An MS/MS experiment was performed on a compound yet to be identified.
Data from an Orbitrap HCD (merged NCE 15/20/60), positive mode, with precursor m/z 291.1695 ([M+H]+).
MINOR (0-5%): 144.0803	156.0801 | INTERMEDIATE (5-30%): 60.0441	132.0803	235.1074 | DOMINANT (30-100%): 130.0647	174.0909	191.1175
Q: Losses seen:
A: C4H8 (butene) to 235.1074; C5H8O2 (C5H8O2 (Boc group as isobutene + CO2)) to 191.1175
Q: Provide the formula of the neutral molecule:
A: C16H22N2O3
Q: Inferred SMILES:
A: CC(C)(C)OC(=O)NC(CO)Cc1c[nH]c2ccccc12
Q: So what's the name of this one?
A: Boc-d-tryptophanol
